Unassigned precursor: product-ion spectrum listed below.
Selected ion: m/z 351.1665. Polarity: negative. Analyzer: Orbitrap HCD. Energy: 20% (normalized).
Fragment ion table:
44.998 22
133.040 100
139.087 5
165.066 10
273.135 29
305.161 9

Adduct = [M+HCOO]-
Neutral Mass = 306.1692
Formula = C15H22N4O3
Smiles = CNC1(CNC(=O)Nc2cccc(NC(=O)OC)c2)CCC1
